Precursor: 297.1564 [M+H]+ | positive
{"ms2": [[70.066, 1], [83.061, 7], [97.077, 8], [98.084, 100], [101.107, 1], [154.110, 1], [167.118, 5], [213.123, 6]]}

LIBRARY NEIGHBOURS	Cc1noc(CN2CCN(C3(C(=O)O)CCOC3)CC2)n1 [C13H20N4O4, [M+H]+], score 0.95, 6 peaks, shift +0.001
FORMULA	C13H20N4O4
FRAGMENTS	98.084 C5H10N2+; 97.077 C5H9N2+; 83.061 C4H7N2+
RDBE	6
NAME	3-{4-[(5-methyl-1,2,4-oxadiazol-3-yl)methyl]piperazin-1-yl}oxolane-3-carboxylic acid
SMILES	Cc1nc(CN2CCN(C3(C(=O)O)CCOC3)CC2)no1
INSTRUMENT	Bruker timsTOF Pro 2
COLLISION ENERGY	40 eV
CCS	167.6
